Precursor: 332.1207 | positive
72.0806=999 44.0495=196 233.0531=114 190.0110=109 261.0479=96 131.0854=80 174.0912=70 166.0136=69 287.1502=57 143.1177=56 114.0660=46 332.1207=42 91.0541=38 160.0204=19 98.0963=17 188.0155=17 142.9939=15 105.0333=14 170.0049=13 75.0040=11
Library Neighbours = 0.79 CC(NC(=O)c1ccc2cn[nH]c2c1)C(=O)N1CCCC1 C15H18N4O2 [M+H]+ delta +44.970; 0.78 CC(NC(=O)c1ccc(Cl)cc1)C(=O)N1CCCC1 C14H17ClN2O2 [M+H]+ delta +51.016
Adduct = [M+H]+
Formula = C14H16F3N3O3
Fragments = 261.0479 C10H8F3N2O3+, 233.0531 C9H8F3N2O2+, 190.0110 C7H3F3NO2+, 143.1177 C7H15N2O+, 72.0806 C4H10N+, 44.0495 C2H6N+
Groups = amide; pyridine; pyrrolidine; trifluoromethyl
Smiles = CC(NC(=O)c1c[nH]c(=O)c(C(F)(F)F)c1)C(=O)N1CCCC1
Instrument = Orbitrap ID-X, MSn scans merged into one pseudo-MS2
Collision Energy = stepped or merged NCE 15/20/40/60
